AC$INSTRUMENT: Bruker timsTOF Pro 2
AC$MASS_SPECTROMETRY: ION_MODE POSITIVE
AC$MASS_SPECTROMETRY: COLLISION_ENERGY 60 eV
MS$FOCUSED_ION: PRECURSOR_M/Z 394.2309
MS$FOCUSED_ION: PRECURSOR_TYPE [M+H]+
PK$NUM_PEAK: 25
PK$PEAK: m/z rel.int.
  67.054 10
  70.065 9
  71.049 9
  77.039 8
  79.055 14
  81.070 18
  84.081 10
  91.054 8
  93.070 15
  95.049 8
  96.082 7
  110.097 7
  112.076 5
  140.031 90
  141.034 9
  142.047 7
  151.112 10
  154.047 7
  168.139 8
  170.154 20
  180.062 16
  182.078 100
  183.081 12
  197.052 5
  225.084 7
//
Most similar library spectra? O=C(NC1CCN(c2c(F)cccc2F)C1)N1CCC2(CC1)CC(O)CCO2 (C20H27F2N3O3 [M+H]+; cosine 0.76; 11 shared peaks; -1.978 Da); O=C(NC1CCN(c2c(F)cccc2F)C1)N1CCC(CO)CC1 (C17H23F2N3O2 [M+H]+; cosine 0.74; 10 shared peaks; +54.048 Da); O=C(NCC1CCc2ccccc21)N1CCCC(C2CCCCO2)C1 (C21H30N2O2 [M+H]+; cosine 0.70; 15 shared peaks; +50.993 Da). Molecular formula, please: C21H29F2N3O2. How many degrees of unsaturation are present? 8. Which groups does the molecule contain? aniline nitrogen, urea, benzene ring, piperidine, pyrrolidine, aryl fluoride. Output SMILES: O=C(NC1CCN(c2c(F)cccc2F)C1)N1CCCC(C2CCCCO2)C1.
